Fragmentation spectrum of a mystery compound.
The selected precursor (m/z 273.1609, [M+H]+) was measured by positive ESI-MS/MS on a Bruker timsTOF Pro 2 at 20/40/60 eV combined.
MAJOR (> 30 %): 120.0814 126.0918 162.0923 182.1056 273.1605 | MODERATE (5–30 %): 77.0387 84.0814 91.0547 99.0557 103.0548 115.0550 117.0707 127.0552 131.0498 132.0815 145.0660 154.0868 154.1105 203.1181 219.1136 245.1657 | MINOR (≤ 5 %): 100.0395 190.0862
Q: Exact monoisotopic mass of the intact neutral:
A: 272.1525
Q: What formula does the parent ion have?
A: C16H21N2O2+
Q: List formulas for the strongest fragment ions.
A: 182.1056 C9H14N2O2+, 162.0923 C10H12NO+, 126.0918 C7H12NO+, 120.0814 C8H10N+, 117.0707 C9H9+, 103.0548 C8H7+, 91.0547 C7H7+, 84.0814 C5H10N+
Q: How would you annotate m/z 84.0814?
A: C5H10N+
Q: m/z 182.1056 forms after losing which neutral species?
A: C7H7
Q: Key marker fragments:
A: 120.0814 = phenylalanine immonium, 91.0547 = benzyl/tropylium, 77.0387 = phenyl
Q: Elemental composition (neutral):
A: C16H20N2O2
Q: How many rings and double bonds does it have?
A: 8
Q: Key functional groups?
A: lactam; benzene ring
Q: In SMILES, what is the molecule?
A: O=C1CCN(CC2CC2)C(=O)C(Cc2ccccc2)N1
